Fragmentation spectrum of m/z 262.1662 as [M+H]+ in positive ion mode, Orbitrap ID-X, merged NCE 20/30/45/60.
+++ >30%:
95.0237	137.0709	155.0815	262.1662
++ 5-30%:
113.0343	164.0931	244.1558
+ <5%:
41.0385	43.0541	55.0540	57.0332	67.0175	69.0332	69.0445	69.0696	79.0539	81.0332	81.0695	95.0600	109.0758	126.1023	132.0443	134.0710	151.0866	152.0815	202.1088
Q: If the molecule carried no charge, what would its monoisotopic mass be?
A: 261.1590
Q: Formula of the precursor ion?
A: C13H20N5O+
Q: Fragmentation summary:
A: 244.1558 C13H18N5+, 202.1088 C10H12N5+, 164.0931 C7H10N5+, 137.0709 C7H9N2O+, 95.0237 C4H3N2O+
Q: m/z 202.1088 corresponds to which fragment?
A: C10H12N5+
Q: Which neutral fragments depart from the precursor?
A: H2O (water) to 244.1558
Q: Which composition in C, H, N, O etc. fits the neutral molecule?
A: C13H19N5O
Q: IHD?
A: 7
Q: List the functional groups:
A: amide; pyrazole
Q: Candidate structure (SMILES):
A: CCc1nn(C)cc1NC(=O)c1ccn(C(C)C)n1
